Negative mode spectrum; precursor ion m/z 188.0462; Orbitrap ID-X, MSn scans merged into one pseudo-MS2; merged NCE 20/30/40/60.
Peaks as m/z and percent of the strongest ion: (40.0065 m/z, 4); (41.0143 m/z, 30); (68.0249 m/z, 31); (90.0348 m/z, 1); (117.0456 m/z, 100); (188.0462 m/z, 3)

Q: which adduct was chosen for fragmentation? [M-H]-
Chemical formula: C9H7N3O2
Write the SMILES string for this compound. O=C(O)c1ccc(-n2cnnc2)cc1
